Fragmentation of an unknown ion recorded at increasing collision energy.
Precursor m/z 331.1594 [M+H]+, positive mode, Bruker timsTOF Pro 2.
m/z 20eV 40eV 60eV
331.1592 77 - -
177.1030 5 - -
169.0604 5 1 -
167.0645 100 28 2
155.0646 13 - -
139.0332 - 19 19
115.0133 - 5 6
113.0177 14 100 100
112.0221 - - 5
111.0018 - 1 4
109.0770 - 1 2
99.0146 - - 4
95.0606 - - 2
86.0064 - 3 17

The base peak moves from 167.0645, C8H11N2S+, at the lowest energy to 113.0177, C4H5N2S+, at the highest.
{"fragments": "167.0645 C8H11N2S+, 155.0646 C7H11N2S+, 139.0332 C6H7N2S+, 113.0177 C4H5N2S+, 86.0064 C3H4NS+", "formula": "C17H22N4OS", "smiles": "CCC(=O)Nc1cccc(NC2CCN(c3nccs3)CC2)c1", "name": "N-(3-{[1-(1,3-thiazol-2-yl)piperidin-4-yl]amino}phenyl)propanamide"}
